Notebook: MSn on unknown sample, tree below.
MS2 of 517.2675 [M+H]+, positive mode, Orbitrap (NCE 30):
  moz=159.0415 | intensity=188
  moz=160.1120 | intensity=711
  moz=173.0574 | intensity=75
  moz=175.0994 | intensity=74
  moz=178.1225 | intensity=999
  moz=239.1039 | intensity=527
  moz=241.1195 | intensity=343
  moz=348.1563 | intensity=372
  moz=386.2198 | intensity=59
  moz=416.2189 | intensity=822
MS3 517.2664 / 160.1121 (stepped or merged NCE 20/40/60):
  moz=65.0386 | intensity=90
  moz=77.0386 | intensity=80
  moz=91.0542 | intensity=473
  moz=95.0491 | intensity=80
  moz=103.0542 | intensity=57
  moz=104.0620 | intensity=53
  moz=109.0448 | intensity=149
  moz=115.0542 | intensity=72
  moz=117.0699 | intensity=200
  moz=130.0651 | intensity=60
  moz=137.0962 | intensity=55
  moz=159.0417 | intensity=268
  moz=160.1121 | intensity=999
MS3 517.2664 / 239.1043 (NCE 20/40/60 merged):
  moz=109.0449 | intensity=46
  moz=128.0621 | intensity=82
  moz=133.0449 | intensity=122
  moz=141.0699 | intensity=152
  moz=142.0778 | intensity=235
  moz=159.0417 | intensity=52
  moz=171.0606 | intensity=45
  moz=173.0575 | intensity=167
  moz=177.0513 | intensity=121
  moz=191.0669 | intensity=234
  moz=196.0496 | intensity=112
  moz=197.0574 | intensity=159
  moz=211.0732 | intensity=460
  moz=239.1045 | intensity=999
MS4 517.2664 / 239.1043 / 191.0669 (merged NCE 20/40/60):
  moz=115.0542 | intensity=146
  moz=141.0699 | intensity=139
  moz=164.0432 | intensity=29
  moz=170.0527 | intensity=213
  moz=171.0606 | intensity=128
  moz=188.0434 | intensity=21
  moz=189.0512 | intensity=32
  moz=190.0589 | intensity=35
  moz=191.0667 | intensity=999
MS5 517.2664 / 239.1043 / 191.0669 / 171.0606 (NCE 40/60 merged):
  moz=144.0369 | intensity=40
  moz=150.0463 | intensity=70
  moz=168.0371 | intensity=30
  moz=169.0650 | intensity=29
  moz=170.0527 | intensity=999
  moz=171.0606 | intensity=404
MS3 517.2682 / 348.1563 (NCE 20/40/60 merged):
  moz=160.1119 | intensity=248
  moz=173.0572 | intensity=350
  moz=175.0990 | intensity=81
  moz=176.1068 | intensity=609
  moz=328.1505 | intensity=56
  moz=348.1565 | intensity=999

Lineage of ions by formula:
C29H36F3N2O3+, minus C18H22F3NO3 gives C11H14N+
C29H36F3N2O3+, minus C15H22N2O3 gives C14H14F3+, minus C2H5F gives C12H9F2+, minus FH gives C12H8F+
FORMULA	C29H35F3N2O3
NAME	Siponimod
SMILES	CCc1cc(C(C)=NOCc2ccc(C3CCCCC3)c(C(F)(F)F)c2)ccc1CN1CC(C(=O)O)C1
